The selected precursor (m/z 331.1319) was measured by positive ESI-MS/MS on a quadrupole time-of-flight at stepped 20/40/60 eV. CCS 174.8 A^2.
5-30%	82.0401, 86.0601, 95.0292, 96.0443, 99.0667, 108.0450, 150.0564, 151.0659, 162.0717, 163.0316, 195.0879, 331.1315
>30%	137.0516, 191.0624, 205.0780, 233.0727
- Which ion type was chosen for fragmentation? [M+H]+
- Formulas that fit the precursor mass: C12H16F2N6O3 (-1.7 ppm), C15H15FN6O2 (+1.7 ppm), C14H25ClF2O2S (+4.4 ppm), C12H27O6PS (-6.0 ppm); 64 CHNOPSFCl formulas within 10 ppm
- Candidate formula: C15H15FN6O2
- In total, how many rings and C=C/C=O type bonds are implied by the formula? 11
- Molecular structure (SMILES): O=C(CCCc1nc(-c2ccc(F)cc2)no1)NCc1c[nH]nn1
